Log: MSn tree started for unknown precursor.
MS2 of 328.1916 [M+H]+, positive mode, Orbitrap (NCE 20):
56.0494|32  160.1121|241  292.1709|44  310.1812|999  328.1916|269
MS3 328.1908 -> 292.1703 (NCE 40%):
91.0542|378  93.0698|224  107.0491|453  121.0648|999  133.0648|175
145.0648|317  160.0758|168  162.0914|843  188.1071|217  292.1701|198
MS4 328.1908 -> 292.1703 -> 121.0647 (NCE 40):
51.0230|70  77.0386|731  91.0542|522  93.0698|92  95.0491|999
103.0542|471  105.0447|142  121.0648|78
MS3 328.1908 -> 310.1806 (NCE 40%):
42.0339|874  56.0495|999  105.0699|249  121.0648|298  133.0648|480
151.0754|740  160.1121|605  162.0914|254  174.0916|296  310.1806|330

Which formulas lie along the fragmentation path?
C20H26NO3+ -(H4O2)-> C20H22NO+ -(C12H13N)-> C8H9O+
C20H26NO3+ -(H2O)-> C20H24NO2+
Question: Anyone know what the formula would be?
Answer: C20H25NO3
Question: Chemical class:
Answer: Organoheterocyclic compounds > Piperidines > Phenylpiperidines
Question: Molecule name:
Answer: Traxoprodil
Question: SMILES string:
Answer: c1ccccc1C1(O)CCN(C(C)C(O)c2ccc(O)cc2)CC1
